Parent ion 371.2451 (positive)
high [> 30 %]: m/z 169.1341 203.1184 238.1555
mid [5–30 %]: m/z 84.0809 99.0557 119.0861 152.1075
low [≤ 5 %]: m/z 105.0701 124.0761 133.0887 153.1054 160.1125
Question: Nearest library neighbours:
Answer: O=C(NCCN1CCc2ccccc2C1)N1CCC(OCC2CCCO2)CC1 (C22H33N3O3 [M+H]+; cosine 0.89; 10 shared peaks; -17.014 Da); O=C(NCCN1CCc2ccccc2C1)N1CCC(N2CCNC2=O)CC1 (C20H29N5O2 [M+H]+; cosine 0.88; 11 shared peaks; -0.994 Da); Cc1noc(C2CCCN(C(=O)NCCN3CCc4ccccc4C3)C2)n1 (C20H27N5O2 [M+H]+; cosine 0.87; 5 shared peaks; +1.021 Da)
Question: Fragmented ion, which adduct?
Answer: [M+H]+
Question: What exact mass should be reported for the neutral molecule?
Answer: 370.2369
Question: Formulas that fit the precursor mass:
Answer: C16H33F3N4S (+0.1 ppm), C13H32ClFN8O (+1.8 ppm), C21H30N4O2 (+2.6 ppm), C14H35N4O5P (+9.0 ppm); 36 CHNOPSFCl formulas within 10 ppm
Question: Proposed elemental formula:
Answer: C21H30N4O2
Question: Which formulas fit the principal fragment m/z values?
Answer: 238.1555 C12H20N3O2+, 203.1184 C12H15N2O+, 169.1341 C9H17N2O+, 160.1125 C11H14N+, 152.1075 C9H14NO+, 119.0861 C9H11+, 99.0557 C4H7N2O+, 84.0809 C5H10N+
Question: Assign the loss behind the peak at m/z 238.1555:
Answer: C9H11N
Question: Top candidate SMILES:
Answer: O=C(NCCN1CCc2ccccc2C1)N1CCC(N2CCCC2=O)CC1
Question: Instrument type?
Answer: Bruker timsTOF Pro 2
Question: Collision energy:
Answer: 40 eV
Question: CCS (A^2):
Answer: 185.1
